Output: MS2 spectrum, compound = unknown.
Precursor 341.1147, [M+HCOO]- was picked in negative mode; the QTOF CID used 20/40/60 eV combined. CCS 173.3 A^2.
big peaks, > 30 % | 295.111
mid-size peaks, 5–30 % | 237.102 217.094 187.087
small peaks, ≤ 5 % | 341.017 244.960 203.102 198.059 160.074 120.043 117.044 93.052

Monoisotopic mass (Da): 296.1172
Annotate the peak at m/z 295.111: C14H16FN2O4-
Anyone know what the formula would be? C14H17FN2O4
Structure, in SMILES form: NC(=O)COc1ccc(C(=O)N2CC(F)CC2CO)cc1
